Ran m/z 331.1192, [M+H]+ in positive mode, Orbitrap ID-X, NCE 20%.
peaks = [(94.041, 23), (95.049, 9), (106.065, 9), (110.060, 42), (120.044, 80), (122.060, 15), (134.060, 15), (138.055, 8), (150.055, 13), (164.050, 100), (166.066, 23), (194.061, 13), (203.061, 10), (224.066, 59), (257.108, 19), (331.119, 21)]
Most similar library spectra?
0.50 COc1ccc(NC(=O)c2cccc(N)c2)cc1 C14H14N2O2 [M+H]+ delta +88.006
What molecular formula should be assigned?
C16H15FN4O3
Proposed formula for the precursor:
C16H16FN4O3+
What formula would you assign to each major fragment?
134.060 C8H8NO+; 120.044 C7H6NO+; 106.065 C7H8N+; 95.049 C6H7O+
Unsaturation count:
11
Q: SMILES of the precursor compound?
Cc1c(F)cccc1NC(=O)c1cn(CC(O)c2ccco2)nn1
